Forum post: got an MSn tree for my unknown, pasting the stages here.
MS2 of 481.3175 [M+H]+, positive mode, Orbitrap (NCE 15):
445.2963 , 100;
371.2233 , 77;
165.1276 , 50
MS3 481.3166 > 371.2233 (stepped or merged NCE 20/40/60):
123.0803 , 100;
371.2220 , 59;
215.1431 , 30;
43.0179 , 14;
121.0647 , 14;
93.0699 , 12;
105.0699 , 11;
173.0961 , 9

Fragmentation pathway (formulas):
C27H45O7+ -(C4H14O3)-> C23H31O4+
1. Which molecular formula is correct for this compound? C27H44O7
2. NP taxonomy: Terpenoids / Steroids / Ecdysteroids
3. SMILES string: CC(C)(O)CCC(O)C(C)(O)C1CCC2(O)C3=CC(=O)C4CC(O)C(O)CC4(C)C3CCC12C
4. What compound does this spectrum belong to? 20-HYDROXYECDYSONE
